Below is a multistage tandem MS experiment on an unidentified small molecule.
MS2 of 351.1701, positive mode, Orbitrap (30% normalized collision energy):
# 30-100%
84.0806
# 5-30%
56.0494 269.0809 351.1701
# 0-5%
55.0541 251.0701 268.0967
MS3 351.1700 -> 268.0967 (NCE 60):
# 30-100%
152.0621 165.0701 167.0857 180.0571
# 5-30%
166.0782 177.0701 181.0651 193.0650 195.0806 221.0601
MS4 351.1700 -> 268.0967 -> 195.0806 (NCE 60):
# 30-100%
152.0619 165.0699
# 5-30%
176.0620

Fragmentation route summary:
C21H23N2O3+ -(C5H9N)-> C16H14NO3+ -(C2H3NO2)-> C14H11O+
{"adduct": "[M+H]+", "formula": "C21H22N2O3", "smiles": "COc1ccccc1-c1cccc2cc(C(=O)NC3CCNCC3)oc12", "name": "7-(2-methoxyphenyl)-N-(piperidin-4-yl)-1-benzofuran-2-carboxamide"}
